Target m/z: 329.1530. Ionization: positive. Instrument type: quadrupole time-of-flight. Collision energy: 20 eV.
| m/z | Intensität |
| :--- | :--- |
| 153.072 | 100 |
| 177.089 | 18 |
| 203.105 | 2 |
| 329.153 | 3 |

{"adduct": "[M+H]+", "neutral_mass": "328.1448", "formula": "C16H17FN6O", "fragments": "153.072 C9H10FO+", "smiles": "COc1ccc(C(C)Nc2ncnc(-n3cccn3)c2N)cc1F"}
